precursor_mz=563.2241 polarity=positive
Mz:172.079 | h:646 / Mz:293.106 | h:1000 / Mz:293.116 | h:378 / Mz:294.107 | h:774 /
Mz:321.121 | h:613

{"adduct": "[2M+Na]+", "formula": "C16H15FN2O", "fragments": "293.106 C16H15FN2NaO+", "instrument": "Bruker timsTOF Pro 2", "collision_energy": "60 eV", "ccs": "237.8"}
